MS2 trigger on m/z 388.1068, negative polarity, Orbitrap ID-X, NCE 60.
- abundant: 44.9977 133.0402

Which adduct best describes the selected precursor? [M+HCOO]-. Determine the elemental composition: C18H18ClN3O2. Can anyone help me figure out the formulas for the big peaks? 133.0402 C7H5N2O-. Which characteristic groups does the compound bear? amide, benzene ring, furan, pyrazole, aryl chloride. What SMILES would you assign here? O=C(CCc1cccc(Cl)c1)NCCn1cc(-c2ccoc2)cn1.
